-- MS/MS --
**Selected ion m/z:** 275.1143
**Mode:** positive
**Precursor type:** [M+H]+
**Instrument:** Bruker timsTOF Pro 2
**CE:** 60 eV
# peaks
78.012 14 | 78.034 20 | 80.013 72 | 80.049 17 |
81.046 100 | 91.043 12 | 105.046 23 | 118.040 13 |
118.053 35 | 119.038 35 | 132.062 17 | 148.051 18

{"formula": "C13H14N4O3", "precursor_ion": "C13H15N4O3+", "smiles": "O=C(c1cc(Cn2cccn2)on1)N1CCC12COC2"}
